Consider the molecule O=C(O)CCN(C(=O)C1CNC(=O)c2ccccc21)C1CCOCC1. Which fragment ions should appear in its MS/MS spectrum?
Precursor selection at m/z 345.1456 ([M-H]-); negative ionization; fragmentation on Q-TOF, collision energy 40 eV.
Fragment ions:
INTERMEDIATE, 5-30%	100.077 [C5H10NO-], 146.061 [C9H8NO-]
DOMINANT, >30%	172.098 [C8H14NO3-]
Collision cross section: 184.6
